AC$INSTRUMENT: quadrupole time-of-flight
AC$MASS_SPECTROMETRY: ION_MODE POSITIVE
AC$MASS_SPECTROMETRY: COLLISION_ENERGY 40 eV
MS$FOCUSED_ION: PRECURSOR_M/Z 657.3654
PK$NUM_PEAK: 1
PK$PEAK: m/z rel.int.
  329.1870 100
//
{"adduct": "[2M+H]+", "formula": "C19H24N2O3"}
